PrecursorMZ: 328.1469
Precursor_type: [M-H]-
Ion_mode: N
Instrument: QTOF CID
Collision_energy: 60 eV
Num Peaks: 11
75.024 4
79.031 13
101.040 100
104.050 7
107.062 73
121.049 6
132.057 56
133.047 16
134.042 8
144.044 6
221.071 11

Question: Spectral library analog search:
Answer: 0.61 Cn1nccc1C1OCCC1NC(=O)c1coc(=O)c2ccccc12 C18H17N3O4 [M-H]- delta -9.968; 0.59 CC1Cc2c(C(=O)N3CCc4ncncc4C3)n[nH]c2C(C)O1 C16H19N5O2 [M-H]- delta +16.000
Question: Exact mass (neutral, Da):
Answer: 329.1540
Question: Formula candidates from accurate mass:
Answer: C18H20FN3O2 (+0.7 ppm), C12H26Cl2FN5 (-2.3 ppm), C14H16FN9 (+8.8 ppm); 39 CHNOPSFCl formulas within 10 ppm
Question: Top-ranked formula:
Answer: C18H20FN3O2
Question: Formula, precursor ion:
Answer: C18H19FN3O2-
Question: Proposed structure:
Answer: O=C(c1n[nH]c2c1CC(C)OC2C)N1CCc2cccc(F)c2C1
